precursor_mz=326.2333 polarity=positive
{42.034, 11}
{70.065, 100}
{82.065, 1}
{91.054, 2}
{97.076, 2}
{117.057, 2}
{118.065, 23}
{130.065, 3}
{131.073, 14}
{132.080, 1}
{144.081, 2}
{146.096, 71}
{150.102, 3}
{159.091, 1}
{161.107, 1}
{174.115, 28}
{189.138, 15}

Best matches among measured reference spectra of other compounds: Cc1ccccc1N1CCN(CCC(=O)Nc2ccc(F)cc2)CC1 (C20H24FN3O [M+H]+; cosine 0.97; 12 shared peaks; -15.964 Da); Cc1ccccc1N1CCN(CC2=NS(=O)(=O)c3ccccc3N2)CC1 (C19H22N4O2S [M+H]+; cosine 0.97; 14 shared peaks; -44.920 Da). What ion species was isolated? [M+H]+. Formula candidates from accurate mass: C15H32FNO5 (-1.3 ppm), C19H27N5 (-1.9 ppm), C13H32ClN5O2 (+4.8 ppm); 6 CHNOPSFCl formulas within 5 ppm. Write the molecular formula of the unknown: C19H27N5. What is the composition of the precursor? C19H28N5+. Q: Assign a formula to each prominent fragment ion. 174.115 C11H14N2+, 146.096 C10H12N+, 70.065 C4H8N+. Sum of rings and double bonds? 9. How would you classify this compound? Diazinanes / Piperazines. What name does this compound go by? Dapiprazole. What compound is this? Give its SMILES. Cc1ccccc1N1CCN(CCc2nnc3n2CCCC3)CC1. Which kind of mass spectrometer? Orbitrap ID-X. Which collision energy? NCE 60.
